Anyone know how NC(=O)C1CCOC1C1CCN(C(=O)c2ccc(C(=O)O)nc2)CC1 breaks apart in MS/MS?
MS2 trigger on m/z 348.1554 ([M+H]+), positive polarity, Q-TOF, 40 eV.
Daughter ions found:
69.034|0.116 "C4H5O+" / 96.082|0.144 "C6H10N+" / 106.029|0.195 "C6H4NO+" / 114.055|0.165 "C5H8NO2+" / 122.024|0.704 "C6H4NO2+" /
150.019|0.257 "C7H4NO3+" / 164.108|0.145 "C10H14NO+" / 179.118|0.130 "C10H15N2O+" / 181.134|1.000 "C10H17N2O+" / 182.118|0.349 "C10H16NO2+" /
208.097|0.506 "C11H14NO3+" / 225.124|0.320 "C11H17N2O3+"
